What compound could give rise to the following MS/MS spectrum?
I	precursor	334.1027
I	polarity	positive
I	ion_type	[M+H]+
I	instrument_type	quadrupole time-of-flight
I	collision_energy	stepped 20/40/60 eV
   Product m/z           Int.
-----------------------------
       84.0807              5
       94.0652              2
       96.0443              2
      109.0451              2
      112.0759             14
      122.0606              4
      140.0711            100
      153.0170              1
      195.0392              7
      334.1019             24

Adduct [M+H]+ -> M = 334.1027 - 1.0073 = 333.0954 Da
71 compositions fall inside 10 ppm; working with C16H16FN3O2S (+2.1 ppm; RDBE 10).
Fragments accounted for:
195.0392 C9H8FN2S+, loss of C7H9NO2
140.0711 C7H10NO2+, loss of C9H7FN2S
122.0606 C7H8NO+, loss of C9H9FN2OS
112.0759 C6H10NO+, loss of C10H7FN2OS
84.0807 C5H10N+, loss of C11H7FN2O2S; tetrahydropyridinium (piperidine type)
ID: CN1CCC(C(=O)Nc2ncc(-c3cccc(F)c3)s2)CC1=O  FORMULA: C16H16FN3O2S
